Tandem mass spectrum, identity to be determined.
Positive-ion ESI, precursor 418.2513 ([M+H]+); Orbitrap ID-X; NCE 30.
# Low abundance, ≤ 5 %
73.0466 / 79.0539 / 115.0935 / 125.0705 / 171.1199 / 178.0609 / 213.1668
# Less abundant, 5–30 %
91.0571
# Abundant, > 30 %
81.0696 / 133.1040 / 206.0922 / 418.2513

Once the [M+H]+ adduct is accounted for, M = 418.2513 - 1.0073 = 417.2440 Da.
Elemental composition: C22H35N3O3Si, -1.8 ppm, RDBE 8.
Fragment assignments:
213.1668 C12H25OSi+, loss of C10H11N3O2
206.0922 C10H12N3O2+, loss of C12H24OSi
178.0609 C8H8N3O2+, loss of C14H28OSi
133.1040 C6H17OSi+, loss of C16H19N3O2
81.0696 C6H9+, loss of C16H27N3O3Si
79.0539 C6H7+, loss of C16H29N3O3Si
73.0466 C3H9Si+, loss of C19H27N3O3
Which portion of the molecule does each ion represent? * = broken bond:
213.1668 *C1CCC(O[Si](C)(C)C(C)(C)C)CC1
206.0922 *n1c(N)nc2cc(C(=O)OCC)ccc21
178.0609 *OC(=O)c1ccc2c(c1)nc(N)n2*
133.1040 *O[Si](C)(C)C(C)(C)C
Solution: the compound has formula C22H35N3O3Si and SMILES CCOC(=O)c1ccc2c(c1)nc(N)n2C1CCC(O[Si](C)(C)C(C)(C)C)CC1.
WARNING: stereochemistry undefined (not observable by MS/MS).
